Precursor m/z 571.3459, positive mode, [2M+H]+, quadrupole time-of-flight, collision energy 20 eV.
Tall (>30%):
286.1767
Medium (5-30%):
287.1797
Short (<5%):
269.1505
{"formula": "C13H23N3O4", "precursor_ion": "C26H47N6O8+"}
